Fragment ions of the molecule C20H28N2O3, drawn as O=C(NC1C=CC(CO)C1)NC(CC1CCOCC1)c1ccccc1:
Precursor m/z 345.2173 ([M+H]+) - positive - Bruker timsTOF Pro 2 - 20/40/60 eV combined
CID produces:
strong (>30%): 189.128 [C13H17O+] 171.118 [C13H15+] 145.102 [C11H13+] 143.087 [C11H11+] 129.071 [C10H9+] 128.063 [C10H8+] 117.071 [C9H9+] 91.055 [C7H7+] 79.055 [C6H7+] 77.039 [C6H5+]
medium (5-30%): 345.218 [C20H29N2O3+] 249.161 [C14H21N2O2+] 161.097 [C11H13O+] 157.098 [C7H13N2O2+] 127.055 [C10H7+] 115.055 [C9H7+] 114.092 [C6H12NO+] 105.071 [C8H9+] 97.066 [C6H9O+] 61.040 [CH5N2O+]
